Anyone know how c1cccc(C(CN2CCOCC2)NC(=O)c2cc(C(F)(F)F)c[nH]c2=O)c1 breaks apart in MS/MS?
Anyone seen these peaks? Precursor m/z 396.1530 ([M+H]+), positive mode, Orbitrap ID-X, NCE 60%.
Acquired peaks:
91.054:150 C7H7+,103.054:395 C8H7+,105.070:325 C8H9+,117.070:95 C9H9+,120.081:775 C8H10N+,189.027:343 C7H4F3N2O+,190.123:372 C12H16NO+,208.022:1000
